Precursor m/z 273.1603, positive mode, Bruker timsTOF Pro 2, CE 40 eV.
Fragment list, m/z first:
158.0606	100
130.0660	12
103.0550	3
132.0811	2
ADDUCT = [M+H]+
FORMULA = C16H20N2O2
NAME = N-[(3-ethyloxetan-3-yl)methyl]-1-methyl-1H-indole-3-carboxamide
SMILES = CCC1(CNC(=O)c2cn(C)c3ccccc23)COC1
